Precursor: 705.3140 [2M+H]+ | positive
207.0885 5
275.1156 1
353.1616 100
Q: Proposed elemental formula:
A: C19H20N4O3
Q: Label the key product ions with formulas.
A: 353.1616 C19H21N4O3+; 207.0885 C9H11N4O2+
Q: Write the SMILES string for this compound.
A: Cn1c(=O)c2cc(NC(=O)CCCc3ccccc3)cnc2n(C)c1=O
Q: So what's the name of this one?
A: N-{1,3-dimethyl-2,4-dioxo-1H,2H,3H,4H-pyrido[2,3-d]pyrimidin-6-yl}-4-phenylbutanamide
Q: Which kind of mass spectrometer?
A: Bruker timsTOF Pro 2
Q: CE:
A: stepped 20/40/60 eV
Q: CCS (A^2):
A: 252.2
